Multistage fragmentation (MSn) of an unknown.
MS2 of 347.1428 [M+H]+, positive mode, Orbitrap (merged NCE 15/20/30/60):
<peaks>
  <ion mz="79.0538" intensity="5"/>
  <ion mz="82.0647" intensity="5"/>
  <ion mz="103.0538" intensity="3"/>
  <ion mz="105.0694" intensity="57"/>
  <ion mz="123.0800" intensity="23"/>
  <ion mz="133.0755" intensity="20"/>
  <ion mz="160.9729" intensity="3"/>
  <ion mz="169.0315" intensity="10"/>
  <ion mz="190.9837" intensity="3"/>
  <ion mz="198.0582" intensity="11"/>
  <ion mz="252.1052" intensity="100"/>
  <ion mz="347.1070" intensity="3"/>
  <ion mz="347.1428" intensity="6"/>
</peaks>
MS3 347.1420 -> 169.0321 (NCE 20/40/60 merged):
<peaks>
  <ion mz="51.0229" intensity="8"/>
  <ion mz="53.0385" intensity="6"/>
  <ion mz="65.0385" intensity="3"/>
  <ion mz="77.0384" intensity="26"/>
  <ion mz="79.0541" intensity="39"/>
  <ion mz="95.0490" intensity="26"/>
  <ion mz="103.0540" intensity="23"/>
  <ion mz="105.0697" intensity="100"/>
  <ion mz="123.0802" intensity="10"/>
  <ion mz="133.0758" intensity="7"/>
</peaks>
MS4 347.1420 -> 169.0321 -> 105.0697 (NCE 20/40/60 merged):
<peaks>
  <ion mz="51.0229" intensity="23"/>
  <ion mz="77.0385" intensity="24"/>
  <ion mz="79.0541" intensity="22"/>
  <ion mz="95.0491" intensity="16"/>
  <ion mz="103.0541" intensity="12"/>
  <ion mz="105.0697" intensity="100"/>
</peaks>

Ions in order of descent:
C18H23N2O3S+ -(C10H14N2O)-> C8H9O2S+ -(O2S)-> C8H9+
Formula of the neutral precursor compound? C18H22N2O3S
Best-matching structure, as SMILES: Cc1ccc(S(=O)(=O)N2CCCC(Oc3ccncc3)C2)c(C)c1
